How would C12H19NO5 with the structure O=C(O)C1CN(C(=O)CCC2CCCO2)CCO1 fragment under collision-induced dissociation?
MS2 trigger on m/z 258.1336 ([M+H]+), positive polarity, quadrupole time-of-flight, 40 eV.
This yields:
质荷比, 相对强度 [%]
77.039, 6
79.055, 63
81.034, 8
81.071, 84
83.050, 2
84.045, 4
85.029, 66
85.066, 10
86.061, 100
97.066, 3
99.081, 3
109.066, 26
112.040, 3
127.076, 38
130.050, 22
132.066, 33
